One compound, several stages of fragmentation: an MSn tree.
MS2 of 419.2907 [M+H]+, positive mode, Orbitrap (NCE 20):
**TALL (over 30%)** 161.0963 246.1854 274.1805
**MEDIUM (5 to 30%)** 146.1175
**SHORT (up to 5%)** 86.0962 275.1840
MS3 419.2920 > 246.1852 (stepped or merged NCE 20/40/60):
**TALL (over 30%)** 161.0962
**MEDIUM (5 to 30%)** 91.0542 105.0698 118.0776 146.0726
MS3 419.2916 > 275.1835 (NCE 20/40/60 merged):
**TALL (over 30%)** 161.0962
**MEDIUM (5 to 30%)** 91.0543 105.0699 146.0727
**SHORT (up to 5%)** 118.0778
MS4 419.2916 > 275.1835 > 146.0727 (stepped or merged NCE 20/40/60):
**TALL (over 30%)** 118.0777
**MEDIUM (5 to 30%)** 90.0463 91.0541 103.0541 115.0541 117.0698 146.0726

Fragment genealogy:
C24H39N2O4+ -(C8H15NO3)-> C16H24NO+
Molecular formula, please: C24H38N2O4. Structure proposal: COC(=O)C(CC(C)C)NC(=O)C(CC(C)C)NC(=O)c1ccc(C(C)(C)C)cc1.
